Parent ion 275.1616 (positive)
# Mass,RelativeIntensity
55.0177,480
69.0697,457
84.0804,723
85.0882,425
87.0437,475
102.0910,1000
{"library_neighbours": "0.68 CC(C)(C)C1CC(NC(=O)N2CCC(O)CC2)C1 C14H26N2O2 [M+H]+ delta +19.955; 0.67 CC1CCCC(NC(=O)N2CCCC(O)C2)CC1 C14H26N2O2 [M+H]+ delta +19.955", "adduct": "[M+Na]+", "formula": "C15H24O3", "class": "Fatty acids and conjugates", "smiles": "C=C(C=CC(CCC(=O)O)C(C)C)CCC(C)=O", "instrument": "Orbitrap ID-X", "collision_energy": "NCE 60%"}
